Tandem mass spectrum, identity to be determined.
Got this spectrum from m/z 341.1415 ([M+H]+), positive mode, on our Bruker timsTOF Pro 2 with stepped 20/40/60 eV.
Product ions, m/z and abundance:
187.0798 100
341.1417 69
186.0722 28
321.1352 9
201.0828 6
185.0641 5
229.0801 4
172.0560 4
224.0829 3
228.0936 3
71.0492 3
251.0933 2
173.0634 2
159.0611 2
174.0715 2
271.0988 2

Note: [M+H]+ assumed; M = 341.1415 - 1.0073 = 340.1342 Da.
Got 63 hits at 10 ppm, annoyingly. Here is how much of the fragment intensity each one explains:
C10H19ClF2N8O +1.1 ppm, 94%
C9H19F2N8O2P +1.6 ppm, 97%
C18H17FN4O2 +2.0 ppm, 97%
C10H21FN6O4S +3.9 ppm, 97%
Equal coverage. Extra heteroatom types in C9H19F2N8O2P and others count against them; C18H17FN4O2 stands (+2.0 ppm, RDBE 12).
Fragment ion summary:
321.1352 C18H17N4O2+, loss of hydrogen fluoride (FH)
228.0936 C13H11FN3+, loss of C5H7NO2
201.0828 C12H10FN2+, loss of C6H8N2O2
187.0798 C12H10FN+, loss of C6H8N3O2
186.0722 C12H9FN+, loss of C6H9N3O2
185.0641 C12H8FN+, loss of C6H10N3O2
172.0560 C11H7FN+, loss of C7H11N3O2
Note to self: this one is Fc1cc(-c2ccncc2)ccc1CNc1nnc(C2CCCO2)o1, C18H17FN4O2.
